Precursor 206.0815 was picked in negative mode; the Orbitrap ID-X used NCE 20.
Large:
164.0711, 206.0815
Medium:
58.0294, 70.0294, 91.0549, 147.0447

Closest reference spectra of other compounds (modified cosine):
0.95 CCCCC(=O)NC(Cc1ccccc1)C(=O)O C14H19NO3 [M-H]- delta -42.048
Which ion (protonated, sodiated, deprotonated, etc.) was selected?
[M-H]-
Proposed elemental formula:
C11H13NO3
Biosynthetic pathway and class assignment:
Amino acids and Peptides > Small peptides
Best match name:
N-Acetyl-L-phenylalanine
SMILES:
CC(=O)NC(Cc1ccccc1)C(=O)O
List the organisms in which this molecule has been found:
Caenorhabditis elegans
